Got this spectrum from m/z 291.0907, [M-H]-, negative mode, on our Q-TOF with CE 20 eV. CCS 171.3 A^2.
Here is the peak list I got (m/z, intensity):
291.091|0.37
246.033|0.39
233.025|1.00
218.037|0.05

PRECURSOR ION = C15H16ClN2O2-
FRAGMENTS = 246.033 C13H9ClNO2-, 233.025 C12H8ClNO2-, 218.037 C12H9ClNO-
NEUTRAL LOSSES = C2H7N (dimethylamine or ethylamine) to 246.033
FORMULA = C15H17ClN2O2
RDBE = 8
GROUPS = amide; tertiary amine; benzene ring; furan; aryl chloride
SMILES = CN(C)CC(NC(=O)c1ccoc1)c1ccc(Cl)cc1
